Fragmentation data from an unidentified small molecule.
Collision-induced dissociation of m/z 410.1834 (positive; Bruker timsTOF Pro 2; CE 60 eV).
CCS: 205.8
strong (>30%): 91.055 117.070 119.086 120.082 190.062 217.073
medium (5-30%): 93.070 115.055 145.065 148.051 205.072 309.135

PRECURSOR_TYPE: [M+H]+. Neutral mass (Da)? 409.1750. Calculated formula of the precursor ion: C21H24N5O4+. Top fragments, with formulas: 190.062 C9H8N3O2+, 120.082 C8H10N+, 119.086 C9H11+, 117.070 C9H9+, 91.055 C7H7+. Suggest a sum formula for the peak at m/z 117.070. C9H9+. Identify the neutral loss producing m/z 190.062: C12H16N2O2. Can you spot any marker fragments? 91.055 = benzyl/tropylium. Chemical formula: C21H23N5O4. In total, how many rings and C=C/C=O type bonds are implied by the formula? 13. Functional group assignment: amide, benzene ring, pyridine, pyrimidine. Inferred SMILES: CC(=O)NC(CC(=O)Nc1cnc2c(c1)c(=O)n(C)c(=O)n2C)c1ccc(C)cc1.
